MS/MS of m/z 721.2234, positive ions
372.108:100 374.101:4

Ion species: [2M+Na]+. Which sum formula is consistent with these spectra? C15H21F2NO4S. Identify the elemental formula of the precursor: C30H42F4N2NaO8S2+. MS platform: Bruker timsTOF Pro 2. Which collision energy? 20 eV. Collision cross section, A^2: 248.4.
